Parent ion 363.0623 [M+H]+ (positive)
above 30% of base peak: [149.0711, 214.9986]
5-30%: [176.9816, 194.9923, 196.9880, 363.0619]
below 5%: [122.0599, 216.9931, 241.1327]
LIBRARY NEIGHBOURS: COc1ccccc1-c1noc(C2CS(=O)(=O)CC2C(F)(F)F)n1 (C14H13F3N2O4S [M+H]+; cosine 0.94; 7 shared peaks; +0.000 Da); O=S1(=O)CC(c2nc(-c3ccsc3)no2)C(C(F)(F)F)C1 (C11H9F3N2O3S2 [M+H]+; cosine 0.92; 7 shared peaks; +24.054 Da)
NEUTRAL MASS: 362.0548
FORMULA: C14H13F3N2O4S
PRECURSOR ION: C14H14F3N2O4S+
FRAGMENTS: 149.0711 C8H9N2O+
SMILES: COc1ccc(-c2noc(C3CS(=O)(=O)CC3C(F)(F)F)n2)cc1
INSTRUMENT: Bruker timsTOF Pro 2
COLLISION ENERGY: 20 eV
CCS: 174.1
